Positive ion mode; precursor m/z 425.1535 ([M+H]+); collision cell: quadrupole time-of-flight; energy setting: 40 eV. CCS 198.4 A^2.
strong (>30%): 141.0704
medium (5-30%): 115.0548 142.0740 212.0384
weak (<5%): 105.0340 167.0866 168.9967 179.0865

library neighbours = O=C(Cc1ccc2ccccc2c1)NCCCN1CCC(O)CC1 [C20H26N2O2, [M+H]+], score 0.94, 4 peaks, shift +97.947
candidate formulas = C12H21FN8O8 (-1.0 ppm), C23H24N2O4S (+1.3 ppm), C17H32ClF3O2S2 (-5.2 ppm), C13H19F3N8O5 (+7.5 ppm), C16H16F4N10 (-7.9 ppm); 208 CHNOPSFCl formulas within 10 ppm
formula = C23H24N2O4S
precursor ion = C23H25N2O4S+
fragments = 212.0384 C9H10NO3S+, 167.0866 C13H11+, 141.0704 C11H9+
smiles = CCNS(=O)(=O)c1cccc(C(=O)N2CC(OCc3cccc4ccccc34)C2)c1
